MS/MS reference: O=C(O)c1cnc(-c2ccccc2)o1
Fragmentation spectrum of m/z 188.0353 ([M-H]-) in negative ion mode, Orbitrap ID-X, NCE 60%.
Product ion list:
>30%:
41.0028
5-30%:
65.9980 [C3NO-]; 117.0341
<5%:
41.9981; 116.0500 [C8H6N-]; 144.0448 [C9H6NO-]
